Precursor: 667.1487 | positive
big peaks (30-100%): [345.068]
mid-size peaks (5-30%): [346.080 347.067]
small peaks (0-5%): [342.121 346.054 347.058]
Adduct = [2M+Na]+
Neutral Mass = 322.0787
Formula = C15H15FN2O3S
Instrument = Bruker timsTOF Pro 2
Collision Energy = 40 eV
Ccs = 243.8
